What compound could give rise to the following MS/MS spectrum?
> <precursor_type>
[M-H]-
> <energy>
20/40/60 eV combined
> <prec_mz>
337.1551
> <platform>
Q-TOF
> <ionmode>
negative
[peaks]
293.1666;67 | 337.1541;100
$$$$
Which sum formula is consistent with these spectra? C20H22N2O3
What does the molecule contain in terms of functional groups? carboxylic acid; amide; tertiary amine; benzene ring; pyrrolidine
Predicted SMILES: C(C(=O)NCc1ccc(C(=O)O)cc1)(c1ccccc1)N1CCCC1
